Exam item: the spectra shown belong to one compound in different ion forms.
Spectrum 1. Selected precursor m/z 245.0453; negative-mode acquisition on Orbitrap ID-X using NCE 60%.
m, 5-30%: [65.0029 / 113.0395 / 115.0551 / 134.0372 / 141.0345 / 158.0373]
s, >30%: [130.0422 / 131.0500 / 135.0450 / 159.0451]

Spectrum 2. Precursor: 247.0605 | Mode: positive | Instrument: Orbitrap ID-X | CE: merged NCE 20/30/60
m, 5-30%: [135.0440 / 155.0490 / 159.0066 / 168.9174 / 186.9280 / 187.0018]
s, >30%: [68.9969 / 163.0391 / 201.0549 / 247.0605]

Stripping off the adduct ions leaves 246.0526 from 245.0453 as [M-H]-; 246.0532 from 247.0605 as [M+H]+.
Which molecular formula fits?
C13H10O5
Top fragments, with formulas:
from the [M+H]+ precursor, 201.0549 C12H9O3+, 135.0440 C8H7O2+
NP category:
Shikimates and Phenylpropanoids / Styrylpyrones
What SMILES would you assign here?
O=c1cc(O)cc(C=Cc2ccc(O)c(O)c2)o1
Give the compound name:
hispidin
Reported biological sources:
Inonotus hispidus, Phellinus linteus, Phaeolus schweinitzii and others
